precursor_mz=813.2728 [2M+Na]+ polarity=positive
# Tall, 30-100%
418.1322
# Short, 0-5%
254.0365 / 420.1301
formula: C20H21N5O2S
fragments: 254.0365 C11H9N3NaOS+
smiles: CC(=O)Nc1ccc(C)c(NC(=O)C2CCCN2c2ncnc3sccc23)c1
instrument: Bruker timsTOF Pro 2
collision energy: 60 eV
ccs: 265.6
